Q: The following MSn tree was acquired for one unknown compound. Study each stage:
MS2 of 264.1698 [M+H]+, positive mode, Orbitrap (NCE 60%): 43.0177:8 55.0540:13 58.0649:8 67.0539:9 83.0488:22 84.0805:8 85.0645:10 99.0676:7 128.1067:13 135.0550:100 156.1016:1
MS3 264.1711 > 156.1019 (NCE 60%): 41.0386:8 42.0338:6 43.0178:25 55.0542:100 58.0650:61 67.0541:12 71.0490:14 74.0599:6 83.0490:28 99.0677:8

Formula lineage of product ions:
C14H22N3O2+ -(C6H8N2)-> C8H14NO2+
Question: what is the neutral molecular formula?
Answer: C14H21N3O2
Question: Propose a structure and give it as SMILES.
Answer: CCN(CC1CCCO1)C(=O)Nc1ccncc1C
Question: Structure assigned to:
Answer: 3-ethyl-1-(3-methylpyridin-4-yl)-3-[(oxolan-2-yl)methyl]urea
